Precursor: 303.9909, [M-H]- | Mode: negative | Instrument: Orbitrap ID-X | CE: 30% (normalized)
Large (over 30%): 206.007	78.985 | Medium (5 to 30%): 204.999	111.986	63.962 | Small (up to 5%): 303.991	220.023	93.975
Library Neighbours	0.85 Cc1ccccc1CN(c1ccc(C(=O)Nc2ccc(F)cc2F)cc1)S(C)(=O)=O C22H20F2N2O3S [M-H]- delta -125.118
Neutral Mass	304.9992
Formula	C11H9F2NO3S2
Smiles	CS(=O)(=O)Nc1sccc1Oc1ccc(F)cc1F
